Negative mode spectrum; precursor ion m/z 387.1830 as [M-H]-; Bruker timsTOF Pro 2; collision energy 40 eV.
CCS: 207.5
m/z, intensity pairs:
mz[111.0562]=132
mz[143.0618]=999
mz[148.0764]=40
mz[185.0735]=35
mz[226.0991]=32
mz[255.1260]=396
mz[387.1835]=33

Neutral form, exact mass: 388.1899
What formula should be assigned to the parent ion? C23H23N4O2-
Formula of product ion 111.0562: C5H7N2O-
Top-ranked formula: C23H24N4O2
Write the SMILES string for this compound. O=C(NC1CCN(C(=O)CCc2ccccc2)C1)c1ccc(-n2ccnc2)cc1
